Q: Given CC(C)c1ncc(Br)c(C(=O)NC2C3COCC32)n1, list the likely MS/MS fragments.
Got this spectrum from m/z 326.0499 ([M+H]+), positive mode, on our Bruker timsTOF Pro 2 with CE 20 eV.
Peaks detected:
m/z:326.0503 int:894 label:C13H17BrN3O2+
m/z:308.0409 int:149 label:C13H15BrN3O+
m/z:296.0399 int:956 label:C12H15BrN3O+
m/z:278.0297 int:198 label:C12H13BrN3+
m/z:268.0442 int:181 label:C11H15BrN3+
m/z:256.0095 int:223 label:C9H11BrN3O+
m/z:226.9823 int:203 label:C8H8BrN2O+
m/z:225.9975 int:54 label:C8H9BrN3+
m/z:201.0029 int:49 label:C7H10BrN2+
m/z:198.9874 int:560 label:C7H8BrN2+
m/z:156.9407 int:72 label:C4H2BrN2+
m/z:83.0499 int:999 label:C5H7O+
